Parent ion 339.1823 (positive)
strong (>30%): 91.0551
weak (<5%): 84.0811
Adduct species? [M+H]+
Computed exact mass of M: 338.1743
Q: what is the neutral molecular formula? C19H22N4O2
Can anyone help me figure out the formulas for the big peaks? 91.0551 C7H7+
What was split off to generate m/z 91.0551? C12H16N4O2
Any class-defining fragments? 91.0551 = benzyl/tropylium
Detected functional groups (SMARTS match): amide; alcohol; tertiary amine; nitrile; benzene ring; pyrrolidine
Molecular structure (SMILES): CN(CC1(O)CCN(Cc2ccccc2)C1)C(=O)c1cc(C#N)c[nH]1
Instrument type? Bruker timsTOF Pro 2
Energy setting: 60 eV
Collision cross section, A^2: 190.5
